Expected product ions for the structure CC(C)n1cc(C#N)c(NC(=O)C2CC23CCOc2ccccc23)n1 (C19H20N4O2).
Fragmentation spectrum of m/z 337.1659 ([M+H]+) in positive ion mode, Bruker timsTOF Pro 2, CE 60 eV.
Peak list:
77.0384 18 C6H5+
91.0545 51 C7H7+
103.0542 9 C8H7+
109.0514 44 C4H5N4+
115.0548 100 C9H7+
117.0698 21 C9H9+
127.0552 18 C10H7+
128.0620 10 C10H8+
129.0706 14 C10H9+
131.0495 36 C9H7O+
131.0864 59 C10H11+
141.0701 84 C11H9+
144.0578 73 C8H6N3+
146.1095 24 C11H14+
159.0802 16 C11H11O+
168.0574 15
169.0650 24 C12H9O+
Collision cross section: 191.5
